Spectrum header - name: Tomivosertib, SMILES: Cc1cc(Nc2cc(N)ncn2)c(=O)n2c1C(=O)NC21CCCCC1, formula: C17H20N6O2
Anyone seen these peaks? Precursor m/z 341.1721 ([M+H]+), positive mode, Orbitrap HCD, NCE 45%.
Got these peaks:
262.094; 53
244.084; 43 C11H10N5O2+
216.089; 1000 C10H10N5O+
199.062; 25 C10H7N4O+
189.078; 42
188.093; 659 C9H10N5+
161.083; 70
